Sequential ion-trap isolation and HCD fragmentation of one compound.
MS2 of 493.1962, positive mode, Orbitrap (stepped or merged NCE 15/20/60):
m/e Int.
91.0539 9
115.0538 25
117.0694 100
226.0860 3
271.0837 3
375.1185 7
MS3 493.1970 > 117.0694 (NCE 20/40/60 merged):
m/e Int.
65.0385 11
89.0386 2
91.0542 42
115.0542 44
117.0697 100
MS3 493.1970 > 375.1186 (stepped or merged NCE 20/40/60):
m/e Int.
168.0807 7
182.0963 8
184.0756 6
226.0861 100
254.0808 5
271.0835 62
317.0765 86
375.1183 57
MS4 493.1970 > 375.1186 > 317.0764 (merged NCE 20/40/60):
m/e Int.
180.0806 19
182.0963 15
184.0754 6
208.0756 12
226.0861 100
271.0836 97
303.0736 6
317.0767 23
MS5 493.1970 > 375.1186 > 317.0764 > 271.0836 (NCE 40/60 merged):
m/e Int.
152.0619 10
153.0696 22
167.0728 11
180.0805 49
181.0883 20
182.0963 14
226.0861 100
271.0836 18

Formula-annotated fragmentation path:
C27H29N2O7+ -(C18H20N2O7)-> C9H9+
C27H29N2O7+ -(C9H10)-> C18H19N2O7+ -(C3H6O)-> C15H13N2O6+ -(NO2)-> C15H13NO4+
Adduct: [M+H]+
Formula: C27H28N2O7
Smiles: COCCOC(=O)C1=C(C)NC(C)=C(C(=O)OCC=Cc2ccccc2)C1c1cccc([N+](=O)[O-])c1
Name: cilnidipine
